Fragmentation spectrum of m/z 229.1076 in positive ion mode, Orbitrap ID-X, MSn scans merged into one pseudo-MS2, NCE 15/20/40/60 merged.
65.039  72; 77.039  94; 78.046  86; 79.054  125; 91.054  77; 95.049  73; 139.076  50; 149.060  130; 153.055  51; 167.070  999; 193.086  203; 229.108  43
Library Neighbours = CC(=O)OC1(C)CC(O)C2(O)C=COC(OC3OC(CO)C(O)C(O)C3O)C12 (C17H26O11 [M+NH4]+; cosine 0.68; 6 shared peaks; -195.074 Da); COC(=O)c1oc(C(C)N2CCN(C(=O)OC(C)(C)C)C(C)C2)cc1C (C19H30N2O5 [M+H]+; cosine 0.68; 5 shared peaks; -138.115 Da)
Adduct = [M+H]+
Formula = C11H16O5
Class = Organoheterocyclic compounds > Pyrans > Pyranones and derivatives
Groups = alcohol; methoxy
Smiles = c1c(OC)c(CO)c(C(C)C(C)O)oc1=O
Name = (7S,8R)-(-)-Chlamydospordiol
Reported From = Gibberella tricincta
